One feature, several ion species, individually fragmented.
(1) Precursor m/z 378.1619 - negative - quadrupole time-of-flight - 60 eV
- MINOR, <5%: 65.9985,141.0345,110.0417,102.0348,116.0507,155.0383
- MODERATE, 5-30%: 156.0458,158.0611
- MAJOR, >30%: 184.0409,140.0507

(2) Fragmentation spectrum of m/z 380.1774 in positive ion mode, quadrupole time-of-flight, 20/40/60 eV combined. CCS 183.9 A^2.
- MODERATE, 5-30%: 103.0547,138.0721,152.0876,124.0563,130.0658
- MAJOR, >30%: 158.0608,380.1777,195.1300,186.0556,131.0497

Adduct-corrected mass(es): 379.1692 from 378.1619 as [M-H]-; 379.1701 from 380.1774 as [M+H]+.
1. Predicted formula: C22H22FN3O2
2. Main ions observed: from the [M-H]- precursor, 184.0409 C11H6NO2-; 158.0611 C10H8NO-; 156.0458 C10H6NO-; 141.0345 C10H5O-; 140.0507 C10H6N-
3. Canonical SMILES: O=C(Cc1cc2ccccc2c(=O)[nH]1)N1CCCN(c2ccccc2F)CC1
